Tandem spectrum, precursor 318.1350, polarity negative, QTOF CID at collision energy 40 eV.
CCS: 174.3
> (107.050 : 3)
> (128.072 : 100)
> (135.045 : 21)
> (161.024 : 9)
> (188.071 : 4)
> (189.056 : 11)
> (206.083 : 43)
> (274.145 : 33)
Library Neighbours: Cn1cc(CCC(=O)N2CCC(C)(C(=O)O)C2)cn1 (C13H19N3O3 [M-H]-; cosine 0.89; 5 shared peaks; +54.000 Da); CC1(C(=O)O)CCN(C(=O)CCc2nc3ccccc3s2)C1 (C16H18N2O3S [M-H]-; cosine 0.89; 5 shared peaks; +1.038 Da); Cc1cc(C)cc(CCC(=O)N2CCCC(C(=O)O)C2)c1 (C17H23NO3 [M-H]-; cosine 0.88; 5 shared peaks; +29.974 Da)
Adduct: [M-H]-
Formula: C17H21NO5
Fragments: 274.145 C16H20NO3-, 206.083 C11H12NO3-, 128.072 C6H10NO2-
Smiles: O=C(O)C1CCCN(C(=O)CCc2ccc3c(c2)OCCO3)C1
